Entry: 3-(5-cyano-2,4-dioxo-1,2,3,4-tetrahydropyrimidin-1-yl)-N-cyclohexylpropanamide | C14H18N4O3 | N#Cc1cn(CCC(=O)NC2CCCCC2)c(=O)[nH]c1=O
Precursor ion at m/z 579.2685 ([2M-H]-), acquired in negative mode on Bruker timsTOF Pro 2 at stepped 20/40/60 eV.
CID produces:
(289.1310,100) (136.0145,23) (246.1253,5) (202.1358,3) (121.0407,3)
